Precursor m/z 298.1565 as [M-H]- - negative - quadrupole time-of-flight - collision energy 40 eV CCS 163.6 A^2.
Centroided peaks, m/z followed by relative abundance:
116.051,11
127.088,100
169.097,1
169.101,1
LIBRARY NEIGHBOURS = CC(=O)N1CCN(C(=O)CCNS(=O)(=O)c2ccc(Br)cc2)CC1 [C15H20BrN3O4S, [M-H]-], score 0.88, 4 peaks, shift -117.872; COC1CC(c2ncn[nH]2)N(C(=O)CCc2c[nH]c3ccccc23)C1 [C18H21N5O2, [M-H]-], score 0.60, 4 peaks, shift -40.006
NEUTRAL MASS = 299.1634
FORMULA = C17H21N3O2
FRAGMENTS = 127.088 C6H11N2O-, 116.051 C8H6N-
SMILES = C1(C(N)=O)CCCN(C(=O)CCc2c[nH]c3ccccc23)C1
NAME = 1-[3-(1H-indol-3-yl)propanoyl]piperidine-3-carboxamide
